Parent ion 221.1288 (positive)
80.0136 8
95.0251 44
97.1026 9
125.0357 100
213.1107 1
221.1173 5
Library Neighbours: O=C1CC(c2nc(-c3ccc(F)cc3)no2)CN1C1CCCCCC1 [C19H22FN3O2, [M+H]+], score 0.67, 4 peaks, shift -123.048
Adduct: [M+H-CH3OH]+
Formula: C13H20N2O3
Precursor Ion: C12H17N2O2+
Fragments: 125.0357 C5H5N2O2+, 97.1026 C7H13+, 95.0251 C4H3N2O+, 80.0136 C4H2NO+
Groups: amide; methoxy
Smiles: COCc1nocc1C(=O)NC1CCC(C)CC1
Instrument: Bruker timsTOF Pro 2
Collision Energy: 20 eV
Ccs: 151.5
